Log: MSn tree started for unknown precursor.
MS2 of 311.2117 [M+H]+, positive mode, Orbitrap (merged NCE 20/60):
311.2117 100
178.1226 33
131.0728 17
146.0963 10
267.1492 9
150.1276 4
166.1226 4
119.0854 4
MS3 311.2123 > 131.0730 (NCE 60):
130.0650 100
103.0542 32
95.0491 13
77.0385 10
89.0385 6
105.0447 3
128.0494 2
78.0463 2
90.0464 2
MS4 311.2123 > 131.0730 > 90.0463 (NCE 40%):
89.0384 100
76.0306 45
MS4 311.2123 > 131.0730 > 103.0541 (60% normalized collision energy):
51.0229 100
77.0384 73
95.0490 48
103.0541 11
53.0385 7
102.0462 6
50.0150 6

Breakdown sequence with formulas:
C20H27N2O+ -(C11H18NO)-> C9H9N+ -(C2H3N)-> C7H6+
C20H27N2O+ -(C11H18NO)-> C9H9N+ -(CH2N)-> C8H7+
Proposed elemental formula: C20H26N2O
Molecular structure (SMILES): c1c(N(CC)CC)ccc(C=Nc2c(C)cc(C)cc2C)c1O
